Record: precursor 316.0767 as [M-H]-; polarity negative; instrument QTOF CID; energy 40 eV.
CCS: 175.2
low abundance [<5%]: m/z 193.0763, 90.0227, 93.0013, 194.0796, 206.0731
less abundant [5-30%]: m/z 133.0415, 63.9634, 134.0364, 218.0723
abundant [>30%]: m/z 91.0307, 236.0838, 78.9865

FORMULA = C15H15N3O3S
FRAGMENTS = 236.0838 C14H10N3O-; 218.0723 C14H8N3-; 193.0763 C13H9N2-; 134.0364 C6H4N3O-; 133.0415 C7H5N2O-; 91.0307 C5H3N2-; 78.9865 CH3O2S-; 63.9634 O2S-
SMILES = CS(=O)(=O)CC(NC(=O)c1cc(C#N)c[nH]1)c1ccccc1
